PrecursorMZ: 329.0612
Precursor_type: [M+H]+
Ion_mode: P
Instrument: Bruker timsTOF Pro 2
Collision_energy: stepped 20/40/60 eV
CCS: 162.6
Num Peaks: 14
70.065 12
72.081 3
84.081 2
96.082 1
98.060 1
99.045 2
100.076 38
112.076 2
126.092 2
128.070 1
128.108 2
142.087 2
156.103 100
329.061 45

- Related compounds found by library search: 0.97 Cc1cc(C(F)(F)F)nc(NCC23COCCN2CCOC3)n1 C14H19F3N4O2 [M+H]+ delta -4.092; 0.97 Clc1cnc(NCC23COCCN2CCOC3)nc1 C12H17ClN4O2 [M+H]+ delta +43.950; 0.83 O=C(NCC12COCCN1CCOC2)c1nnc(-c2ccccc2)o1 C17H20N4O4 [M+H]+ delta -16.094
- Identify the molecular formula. C12H17BrN4O2
- Annotation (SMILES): Brc1cnc(NCC23COCCN2CCOC3)nc1
